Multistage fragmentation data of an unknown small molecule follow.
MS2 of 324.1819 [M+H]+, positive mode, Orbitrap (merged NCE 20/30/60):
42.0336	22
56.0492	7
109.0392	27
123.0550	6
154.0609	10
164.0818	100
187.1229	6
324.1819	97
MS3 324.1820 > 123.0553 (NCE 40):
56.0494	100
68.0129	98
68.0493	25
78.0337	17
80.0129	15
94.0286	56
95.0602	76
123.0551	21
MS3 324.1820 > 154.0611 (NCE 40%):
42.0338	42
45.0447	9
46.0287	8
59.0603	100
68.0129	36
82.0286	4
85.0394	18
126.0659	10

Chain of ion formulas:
C18H22N5O+ -(C12H15N3)-> C6H7N2O+
Q: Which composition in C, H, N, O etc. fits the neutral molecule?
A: C18H21N5O
Q: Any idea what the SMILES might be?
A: n1cn(C)c(=O)cc1N1CC(n2c(C(C)C)nc3ccccc32)C1
